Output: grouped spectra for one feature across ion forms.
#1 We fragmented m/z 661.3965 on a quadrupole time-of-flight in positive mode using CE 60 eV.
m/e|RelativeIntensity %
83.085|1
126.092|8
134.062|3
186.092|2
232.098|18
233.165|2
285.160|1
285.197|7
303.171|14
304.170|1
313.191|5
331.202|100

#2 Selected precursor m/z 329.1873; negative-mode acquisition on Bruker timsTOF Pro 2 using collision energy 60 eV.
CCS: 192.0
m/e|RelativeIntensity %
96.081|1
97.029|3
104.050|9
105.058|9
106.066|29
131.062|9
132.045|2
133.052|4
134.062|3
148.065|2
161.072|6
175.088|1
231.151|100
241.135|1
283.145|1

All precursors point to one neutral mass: 330.1946 from 661.3965 as [2M+H]+, 330.1946 from 329.1873 as [M-H]-.
FORMULA: C19H26N2O3
FRAGMENTS: from the [M-H]- precursor, 231.151 C14H19N2O-, 161.072 C9H9N2O-, 131.062 C8H7N2-, 106.066 C7H8N-, 104.050 C7H6N-
SMILES: C1(O)(C(=O)Nc2ccc(C(=O)N3CCC(C)CC3)cc2C)CCC1
